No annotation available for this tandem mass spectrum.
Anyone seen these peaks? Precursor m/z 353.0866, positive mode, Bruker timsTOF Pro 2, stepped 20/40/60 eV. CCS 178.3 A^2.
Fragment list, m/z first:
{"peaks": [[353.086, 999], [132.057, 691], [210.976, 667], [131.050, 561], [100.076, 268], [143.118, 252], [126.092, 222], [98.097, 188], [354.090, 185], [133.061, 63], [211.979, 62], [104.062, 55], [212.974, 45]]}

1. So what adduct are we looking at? [M+H]+
2. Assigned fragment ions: 210.976 C9H8BrO+, 132.057 C9H8O+, 131.050 C9H7O+
3. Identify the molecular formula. C16H21BrN2O2
4. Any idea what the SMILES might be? CC1NCCCC1C(=O)NC1CCOc2ccc(Br)cc21
